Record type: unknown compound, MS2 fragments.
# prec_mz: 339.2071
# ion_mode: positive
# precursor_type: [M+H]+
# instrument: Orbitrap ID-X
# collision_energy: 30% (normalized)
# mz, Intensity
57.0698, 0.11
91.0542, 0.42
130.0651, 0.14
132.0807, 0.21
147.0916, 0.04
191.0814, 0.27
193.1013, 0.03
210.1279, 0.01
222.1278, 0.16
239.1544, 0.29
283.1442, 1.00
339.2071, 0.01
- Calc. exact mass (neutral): 338.1994
- Looking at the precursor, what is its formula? C21H27N2O2+
- Give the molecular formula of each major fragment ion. 283.1442 C17H19N2O2+; 239.1544 C16H19N2+; 222.1278 C16H16N+; 191.0814 C10H11N2O2+; 132.0807 C9H10N+; 130.0651 C9H8N+; 91.0542 C7H7+; 57.0698 C4H9+
- Fragment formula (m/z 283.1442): C17H19N2O2+
- What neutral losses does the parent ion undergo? C4H8 (butene) to 283.1442; C5H8O2 (C5H8O2 (Boc group as isobutene + CO2)) to 239.1544
- Is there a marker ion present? 91.0542 = benzyl/tropylium, 57.0698 = butyl cation
- Molecular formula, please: C21H26N2O2
- Count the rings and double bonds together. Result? 10
- What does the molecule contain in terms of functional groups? tertiary amine, carbamate, benzene ring
- Best-matching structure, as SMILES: CC(C)(C)OC(=O)NCc1cccc2c1CN(Cc1ccccc1)C2
- Putative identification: N-BOC-(2-Benzylisoindolin-4-yl)methanamine
